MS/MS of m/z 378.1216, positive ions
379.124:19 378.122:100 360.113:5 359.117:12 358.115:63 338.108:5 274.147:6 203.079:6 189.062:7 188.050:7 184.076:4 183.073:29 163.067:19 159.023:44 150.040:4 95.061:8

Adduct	[M+H]+
Neutral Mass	377.1133
Candidate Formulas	C14H18F3N5O2S (+2.6 ppm), C14H30Cl2NO2PS (+8.3 ppm), C14H21F5NO3P (-9.5 ppm); 120 CHNOPSFCl formulas within 10 ppm
Formula	C14H18F3N5O2S
Fragments	358.115 C14H18F2N5O2S+, 183.073 C9H9F2N2+, 163.067 C9H8FN2+
Rdbe	7
Smiles	Cc1nc(S(=O)(=O)NCC2CCc3nc(C(F)(F)F)cn3C2)cn1C
Name	1,2-dimethyl-N-{[2-(trifluoromethyl)-5H,6H,7H,8H-imidazo[1,2-a]pyridin-6-yl]methyl}-1H-imidazole-4-sulfonamide
Instrument	Bruker timsTOF Pro 2
Collision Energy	20/40/60 eV combined
Ccs	179.7
